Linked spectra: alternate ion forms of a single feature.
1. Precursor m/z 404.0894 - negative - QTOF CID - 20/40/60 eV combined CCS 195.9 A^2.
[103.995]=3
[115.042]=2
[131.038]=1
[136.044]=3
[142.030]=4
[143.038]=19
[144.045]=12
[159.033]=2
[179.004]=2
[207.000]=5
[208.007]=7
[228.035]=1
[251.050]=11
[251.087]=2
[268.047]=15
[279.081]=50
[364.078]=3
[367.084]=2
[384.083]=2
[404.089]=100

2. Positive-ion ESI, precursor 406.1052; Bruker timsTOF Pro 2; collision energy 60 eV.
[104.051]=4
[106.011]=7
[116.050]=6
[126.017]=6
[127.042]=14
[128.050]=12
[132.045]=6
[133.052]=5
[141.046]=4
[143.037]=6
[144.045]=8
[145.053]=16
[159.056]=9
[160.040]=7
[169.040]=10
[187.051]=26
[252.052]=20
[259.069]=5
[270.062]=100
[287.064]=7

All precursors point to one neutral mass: 405.0967 from 404.0894 as [M-H]-; 405.0979 from 406.1052 as [M+H]+.
Empirical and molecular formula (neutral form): C16H18F3N3O4S. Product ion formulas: from the [M-H]- precursor, 279.081 C13H15N2O3S-; 251.050 C11H11N2O3S-; 208.007 C9H6NO3S-; 142.030 C9H4NO-. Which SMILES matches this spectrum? O=S(=O)(c1ccc2nc(O)cc(C(=O)NCC(F)(F)F)c2c1)N(CC)CC.
